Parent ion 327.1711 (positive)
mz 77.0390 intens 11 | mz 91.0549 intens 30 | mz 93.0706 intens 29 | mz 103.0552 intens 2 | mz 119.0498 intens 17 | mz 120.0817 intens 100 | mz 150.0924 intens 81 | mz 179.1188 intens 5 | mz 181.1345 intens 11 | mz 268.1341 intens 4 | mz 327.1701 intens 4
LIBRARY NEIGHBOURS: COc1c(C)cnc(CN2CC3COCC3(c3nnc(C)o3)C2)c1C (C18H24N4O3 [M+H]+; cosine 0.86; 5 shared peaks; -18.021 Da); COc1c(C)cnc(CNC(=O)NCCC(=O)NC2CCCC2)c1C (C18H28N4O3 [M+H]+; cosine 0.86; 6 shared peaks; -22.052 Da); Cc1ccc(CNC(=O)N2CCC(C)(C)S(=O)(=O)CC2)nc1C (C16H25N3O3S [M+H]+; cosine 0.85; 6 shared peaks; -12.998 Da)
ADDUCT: [M+H]+
FORMULA: C19H22N2O3
FRAGMENTS: 150.0924 C9H12NO+, 120.0817 C8H10N+, 91.0549 C7H7+
SMILES: COc1c(C)cnc(CN(C)C(=O)C2Cc3ccccc3O2)c1C
INSTRUMENT: Bruker timsTOF Pro 2
COLLISION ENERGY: 40 eV
CCS: 177.7
